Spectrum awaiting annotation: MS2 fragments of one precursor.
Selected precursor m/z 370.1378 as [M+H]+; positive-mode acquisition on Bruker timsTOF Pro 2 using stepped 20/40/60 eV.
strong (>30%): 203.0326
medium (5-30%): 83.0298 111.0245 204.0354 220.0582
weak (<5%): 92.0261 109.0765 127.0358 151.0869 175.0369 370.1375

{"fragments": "220.0582 C9H9F3NO2+; 203.0326 C9H6F3O2+; 175.0369 C8H6F3O+; 151.0869 C8H11N2O+; 127.0358 C7H5F2+; 83.0298 C2H5F2O+", "formula": "C17H18F3N3O3", "rdbe": "9", "groups": "amide, benzene ring, trifluoromethyl", "smiles": "Cc1nc(C2(NC(=O)c3ccc(OCC(F)(F)F)cc3)CCCC2)no1", "name": "N-[1-(5-methyl-1,2,4-oxadiazol-3-yl)cyclopentyl]-4-(2,2,2-trifluoroethoxy)benzamide"}
